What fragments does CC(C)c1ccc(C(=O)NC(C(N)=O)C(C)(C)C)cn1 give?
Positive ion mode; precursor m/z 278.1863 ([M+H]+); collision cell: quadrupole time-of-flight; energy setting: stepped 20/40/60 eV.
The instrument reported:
strong (>30%): 233.1662 [C14H21N2O+] 278.1870 [C15H24N3O2+]
medium (5-30%): 121.0896 [C8H11N+] 148.0776 [C9H10NO+] 149.0733 [C8H9N2O+] 165.1036 [C9H13N2O+] 190.1138
